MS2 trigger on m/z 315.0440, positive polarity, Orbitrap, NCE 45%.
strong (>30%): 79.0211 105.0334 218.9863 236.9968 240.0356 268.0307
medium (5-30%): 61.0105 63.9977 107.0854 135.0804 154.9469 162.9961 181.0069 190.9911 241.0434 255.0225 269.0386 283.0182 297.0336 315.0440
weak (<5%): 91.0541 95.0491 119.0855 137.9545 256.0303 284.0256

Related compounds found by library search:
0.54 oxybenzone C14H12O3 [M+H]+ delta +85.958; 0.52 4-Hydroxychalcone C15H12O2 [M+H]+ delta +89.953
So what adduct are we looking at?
[M+H]+
Mass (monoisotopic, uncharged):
314.0361
What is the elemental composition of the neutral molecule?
C15H10N2O4S
What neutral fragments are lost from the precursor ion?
C6H6 (benzene) to 236.9968
Do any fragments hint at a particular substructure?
105.0334 = benzoyl
Class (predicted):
Organooxygen compounds / Carbonyl compounds
What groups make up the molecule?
carboxylic acid, ketone, benzene ring, pyridine, thiophene
Enter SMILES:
Nc1c(C(=O)c2ccccc2)sc2[nH]c(=O)c(C(=O)O)cc12
